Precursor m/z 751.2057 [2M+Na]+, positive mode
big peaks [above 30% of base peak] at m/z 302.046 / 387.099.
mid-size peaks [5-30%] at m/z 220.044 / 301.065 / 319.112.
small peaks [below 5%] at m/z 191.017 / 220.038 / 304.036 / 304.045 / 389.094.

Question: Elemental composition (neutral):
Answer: C17H20N2O5S
Question: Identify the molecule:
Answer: 2-methyl-2-[3-(naphthalene-2-sulfonamido)propanamido]propanoic acid
Question: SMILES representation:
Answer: CC(C)(NC(=O)CCNS(=O)(=O)c1ccc2ccccc2c1)C(=O)O
Question: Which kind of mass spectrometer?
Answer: Bruker timsTOF Pro 2
Question: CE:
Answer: 60 eV
Question: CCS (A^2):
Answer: 271.6
